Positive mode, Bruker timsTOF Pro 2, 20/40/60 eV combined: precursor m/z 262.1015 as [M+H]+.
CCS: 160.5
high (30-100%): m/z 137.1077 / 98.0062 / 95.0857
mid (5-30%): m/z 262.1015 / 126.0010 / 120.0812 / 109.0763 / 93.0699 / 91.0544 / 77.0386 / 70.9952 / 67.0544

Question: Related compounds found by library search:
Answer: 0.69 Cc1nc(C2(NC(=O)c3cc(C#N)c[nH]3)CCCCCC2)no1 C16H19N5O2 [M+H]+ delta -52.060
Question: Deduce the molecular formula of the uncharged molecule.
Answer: C13H15N3OS
Question: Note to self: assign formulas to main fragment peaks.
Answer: 137.1077 C8H13N2+, 98.0062 C4H4NS+, 95.0857 C7H11+, 93.0699 C7H9+, 67.0544 C5H7+
Question: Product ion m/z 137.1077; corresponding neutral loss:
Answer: C5H3NOS
Question: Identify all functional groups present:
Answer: thiazole
Question: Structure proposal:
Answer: C1(c2noc(Cc3cscn3)n2)CCCC2CC21
Question: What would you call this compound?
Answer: 3-{bicyclo[4.1.0]heptan-2-yl}-5-[(1,3-thiazol-4-yl)methyl]-1,2,4-oxadiazole
